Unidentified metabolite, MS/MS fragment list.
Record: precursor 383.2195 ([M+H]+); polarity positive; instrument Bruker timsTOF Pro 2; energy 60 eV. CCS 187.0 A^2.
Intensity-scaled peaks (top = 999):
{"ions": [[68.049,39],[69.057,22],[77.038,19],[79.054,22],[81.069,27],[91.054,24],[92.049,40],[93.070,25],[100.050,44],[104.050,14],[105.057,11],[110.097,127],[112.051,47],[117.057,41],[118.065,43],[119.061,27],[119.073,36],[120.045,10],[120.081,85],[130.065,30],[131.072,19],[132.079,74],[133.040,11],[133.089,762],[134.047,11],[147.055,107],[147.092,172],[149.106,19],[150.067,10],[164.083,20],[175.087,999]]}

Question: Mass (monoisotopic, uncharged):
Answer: 382.2117
Question: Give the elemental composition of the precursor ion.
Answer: C20H27N6O2+
Question: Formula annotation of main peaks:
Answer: 175.087 C10H11N2O+, 147.092 C9H11N2+, 147.055 C8H7N2O+, 133.089 C9H11N+, 110.097 C7H12N+
Question: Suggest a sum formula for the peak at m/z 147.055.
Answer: C8H7N2O+
Question: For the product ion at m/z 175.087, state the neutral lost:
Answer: C10H16N4O
Question: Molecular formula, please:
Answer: C20H26N6O2
Question: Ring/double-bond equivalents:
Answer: 11
Question: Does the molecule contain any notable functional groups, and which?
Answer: urea; pyridine; pyrrolidine
Question: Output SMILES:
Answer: Cn1c(C2C(C3CC3)CCN2C(=O)NCc2ccnc(C3CC3)c2)n[nH]c1=O
